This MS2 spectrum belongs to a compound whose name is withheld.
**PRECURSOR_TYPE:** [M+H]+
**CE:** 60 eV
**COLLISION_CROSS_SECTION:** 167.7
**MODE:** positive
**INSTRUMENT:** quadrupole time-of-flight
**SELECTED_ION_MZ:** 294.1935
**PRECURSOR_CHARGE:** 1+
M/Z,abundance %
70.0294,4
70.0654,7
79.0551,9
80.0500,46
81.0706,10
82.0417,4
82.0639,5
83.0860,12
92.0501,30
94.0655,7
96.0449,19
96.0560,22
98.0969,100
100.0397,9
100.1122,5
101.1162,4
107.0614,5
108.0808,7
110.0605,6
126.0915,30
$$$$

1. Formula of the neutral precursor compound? C14H23N5O2
2. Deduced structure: COC1CN(C(=O)N2CCCCC2C)CC1c1c[nH]nn1
3. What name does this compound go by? rac-1-[(3R,4R)-3-methoxy-4-(1H-1,2,3-triazol-4-yl)pyrrolidine-1-carbonyl]-2-methylpiperidine
